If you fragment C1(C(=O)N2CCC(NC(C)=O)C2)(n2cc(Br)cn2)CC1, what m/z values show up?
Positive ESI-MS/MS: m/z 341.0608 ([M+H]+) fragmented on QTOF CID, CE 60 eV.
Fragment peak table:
mz[79.0418]=100 = C5H5N+, mz[105.0448]=52 = C6H5N2+, mz[106.0529]=63 = C6H6N2+, mz[158.9553]=56 = C4H4BrN2+, mz[168.9649]=23, mz[184.9709]=40 = C6H6BrN2+
CCS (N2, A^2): 165.5
